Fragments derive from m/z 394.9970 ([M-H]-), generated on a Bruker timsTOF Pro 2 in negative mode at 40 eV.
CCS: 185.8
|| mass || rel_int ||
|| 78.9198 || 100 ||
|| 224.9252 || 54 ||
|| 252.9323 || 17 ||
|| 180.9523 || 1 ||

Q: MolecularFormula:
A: C18H13BrN4S
Q: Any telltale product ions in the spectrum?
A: 78.9198 = bromide
Q: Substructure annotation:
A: thioether; benzene ring; pyridine; aryl bromide
Q: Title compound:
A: 8-({[5-(2-bromophenyl)-4H-1,2,4-triazol-3-yl]sulfanyl}methyl)quinoline
Q: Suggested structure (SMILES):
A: Brc1ccccc1-c1nnc(SCc2cccc3cccnc23)[nH]1
